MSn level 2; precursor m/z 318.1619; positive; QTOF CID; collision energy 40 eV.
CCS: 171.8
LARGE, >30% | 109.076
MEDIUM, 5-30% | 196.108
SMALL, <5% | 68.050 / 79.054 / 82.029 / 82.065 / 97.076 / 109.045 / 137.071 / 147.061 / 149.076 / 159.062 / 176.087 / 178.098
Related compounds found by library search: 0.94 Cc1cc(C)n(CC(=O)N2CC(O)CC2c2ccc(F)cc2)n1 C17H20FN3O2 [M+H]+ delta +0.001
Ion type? [M+H]+
Formula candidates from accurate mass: C8H22F2N7O2P (+1.8 ppm), C17H20FN3O2 (+2.1 ppm), C15H25FNO3P (-3.1 ppm), C10H17F2N9O (+7.0 ppm), C13H26ClF2NO3 (-7.3 ppm); 29 CHNOPSFCl formulas within 10 ppm
Which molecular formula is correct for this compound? C17H20FN3O2
Note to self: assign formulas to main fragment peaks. 196.108 C9H14N3O2+; 178.098 C9H12N3O+; 147.061 C10H8F+; 109.076 C6H9N2+; 97.076 C5H9N2+
Double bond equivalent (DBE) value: 9
Deduced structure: Cc1cc(C)n(CC(=O)N2CC(O)CC2c2cccc(F)c2)n1
